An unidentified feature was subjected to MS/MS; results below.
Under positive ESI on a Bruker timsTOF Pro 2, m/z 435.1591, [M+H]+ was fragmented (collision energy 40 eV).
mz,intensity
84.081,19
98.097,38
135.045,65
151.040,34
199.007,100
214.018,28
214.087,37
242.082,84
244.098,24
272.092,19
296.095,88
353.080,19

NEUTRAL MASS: 434.1512
DIAGNOSTIC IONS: 135.045 = methylenedioxybenzyl or methoxybenzoyl, 84.081 = tetrahydropyridinium (piperidine type)
FORMULA: C21H26N2O6S
RDBE: 10
SMILES: COc1cc(O)cc(NC(=O)c2ccc(OC)c(S(=O)(=O)N3CCCCC3C)c2)c1
